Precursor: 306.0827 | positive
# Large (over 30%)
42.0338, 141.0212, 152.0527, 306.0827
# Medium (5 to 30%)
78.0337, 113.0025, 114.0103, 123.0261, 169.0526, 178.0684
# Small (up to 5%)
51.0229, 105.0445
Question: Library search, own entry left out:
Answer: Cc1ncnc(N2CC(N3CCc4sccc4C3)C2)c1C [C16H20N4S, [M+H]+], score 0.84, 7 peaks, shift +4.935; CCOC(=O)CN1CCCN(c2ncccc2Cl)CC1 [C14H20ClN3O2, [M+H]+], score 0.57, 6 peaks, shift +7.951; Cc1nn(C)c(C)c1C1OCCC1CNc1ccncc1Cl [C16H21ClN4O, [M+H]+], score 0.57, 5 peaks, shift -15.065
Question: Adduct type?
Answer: [M+H]+
Question: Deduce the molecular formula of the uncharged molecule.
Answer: C15H16ClN3S
Question: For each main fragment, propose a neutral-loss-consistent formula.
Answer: 178.0684 C10H12NS+, 169.0526 C8H10ClN2+, 152.0527 C8H10NS+, 141.0212 C6H6ClN2+, 114.0103 C5H5ClN+, 113.0025 C5H4ClN+, 78.0337 C5H4N+, 42.0338 C2H4N+
Question: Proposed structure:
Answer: Clc1cnccc1N1CC(N2CCc3sccc3C2)C1
Question: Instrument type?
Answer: Orbitrap ID-X, MSn scans merged into one pseudo-MS2
Question: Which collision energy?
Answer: stepped or merged NCE 20/30/40/45/60
